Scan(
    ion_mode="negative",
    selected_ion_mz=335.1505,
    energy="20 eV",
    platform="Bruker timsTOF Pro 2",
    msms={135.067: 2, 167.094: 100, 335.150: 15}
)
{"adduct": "[M-H]-", "formula": "C19H20N4O2", "fragments": "167.094 C7H11N4O-", "name": "1-[(2S,4R)-4-methoxy-2-(1H-1,2,4-triazol-5-yl)pyrrolidin-1-yl]-2-(naphthalen-2-yl)ethan-1-one", "smiles": "COC1CC(c2ncn[nH]2)N(C(=O)Cc2ccc3ccccc3c2)C1"}
